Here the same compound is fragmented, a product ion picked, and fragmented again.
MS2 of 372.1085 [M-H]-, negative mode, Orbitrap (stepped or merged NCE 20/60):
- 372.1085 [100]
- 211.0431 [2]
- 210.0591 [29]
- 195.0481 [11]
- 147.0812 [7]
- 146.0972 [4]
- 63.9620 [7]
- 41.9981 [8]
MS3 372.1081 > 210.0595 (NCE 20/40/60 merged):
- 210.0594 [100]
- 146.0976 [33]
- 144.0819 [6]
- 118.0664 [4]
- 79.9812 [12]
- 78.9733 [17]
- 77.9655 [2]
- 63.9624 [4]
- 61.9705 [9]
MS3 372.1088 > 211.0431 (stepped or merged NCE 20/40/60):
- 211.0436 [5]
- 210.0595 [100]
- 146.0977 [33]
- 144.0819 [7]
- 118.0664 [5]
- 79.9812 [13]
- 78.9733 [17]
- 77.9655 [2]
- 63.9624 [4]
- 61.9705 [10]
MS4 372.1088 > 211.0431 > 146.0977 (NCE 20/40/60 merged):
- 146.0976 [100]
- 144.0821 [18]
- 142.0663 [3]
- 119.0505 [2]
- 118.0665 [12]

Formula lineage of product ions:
C17H20F2NO4S- -(C7H8F2O2)-> C10H12NO2S-
- what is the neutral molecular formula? C17H21F2NO4S
- Compound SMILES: O=C(NS(=O)(=O)c1ccc2c(c1)CCCC2)C(F)(F)C1CCOCC1
